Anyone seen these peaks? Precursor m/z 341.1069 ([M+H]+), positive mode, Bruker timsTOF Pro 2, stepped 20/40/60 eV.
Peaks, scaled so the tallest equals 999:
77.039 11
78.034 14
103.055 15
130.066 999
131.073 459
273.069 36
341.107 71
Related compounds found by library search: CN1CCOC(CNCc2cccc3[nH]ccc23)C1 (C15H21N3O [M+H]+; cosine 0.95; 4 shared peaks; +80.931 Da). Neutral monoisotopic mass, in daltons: 340.0994. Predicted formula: C17H16N4O2S. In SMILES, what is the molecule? O=S(=O)(c1cccnc1)N1CC(n2cccn2)Cc2ccccc21. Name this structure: 3-(1H-pyrazol-1-yl)-1-(pyridine-3-sulfonyl)-1,2,3,4-tetrahydroquinoline.
